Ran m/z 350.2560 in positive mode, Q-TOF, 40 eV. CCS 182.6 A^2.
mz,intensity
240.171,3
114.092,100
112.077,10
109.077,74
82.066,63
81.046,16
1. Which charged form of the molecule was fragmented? [M+H]+
2. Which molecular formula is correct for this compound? C18H31N5O2
3. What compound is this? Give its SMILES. CCn1cc(CN2CCCN(C(=O)C3CC(OC)CN3C)CC2)cn1
